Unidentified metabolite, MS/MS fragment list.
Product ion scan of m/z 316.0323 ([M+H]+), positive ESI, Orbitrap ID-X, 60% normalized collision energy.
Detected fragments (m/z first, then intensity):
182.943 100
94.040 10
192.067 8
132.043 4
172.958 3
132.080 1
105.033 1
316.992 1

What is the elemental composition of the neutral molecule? C16H14BrNO. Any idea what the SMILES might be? O=C(c1ccccc1Br)N1CCCc2ccccc21. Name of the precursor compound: 1-(2-bromobenzoyl)-1,2,3,4-tetrahydroquinoline.
